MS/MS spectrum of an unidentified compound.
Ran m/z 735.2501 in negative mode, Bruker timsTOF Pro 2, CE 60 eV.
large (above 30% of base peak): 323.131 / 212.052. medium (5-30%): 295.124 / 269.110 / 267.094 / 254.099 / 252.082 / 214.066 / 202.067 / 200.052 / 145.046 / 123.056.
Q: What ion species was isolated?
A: [2M-H]-
Q: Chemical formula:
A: C19H17FN4O3
Q: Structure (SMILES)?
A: O=C(O)c1cn(C2CCCN(C(=O)c3ccc(F)c4ccccc34)C2)nn1
